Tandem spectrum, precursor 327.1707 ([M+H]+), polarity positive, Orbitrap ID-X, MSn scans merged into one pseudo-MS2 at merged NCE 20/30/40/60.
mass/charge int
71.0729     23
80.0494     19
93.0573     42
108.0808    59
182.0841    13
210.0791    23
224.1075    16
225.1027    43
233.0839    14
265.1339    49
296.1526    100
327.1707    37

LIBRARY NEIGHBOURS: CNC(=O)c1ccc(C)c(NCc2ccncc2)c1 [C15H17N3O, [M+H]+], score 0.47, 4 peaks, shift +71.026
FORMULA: C19H22N2O3
FRAGMENTS: 296.1526 C18H20N2O2+; 265.1339 C17H17N2O+; 108.0808 C7H10N+; 93.0573 C6H7N+; 71.0729 C4H9N+
SMILES: CCC1=NC2CC3(C(=O)N(OC)c4ccccc43)C3CC1C2CO3
NAME: Humantenmine
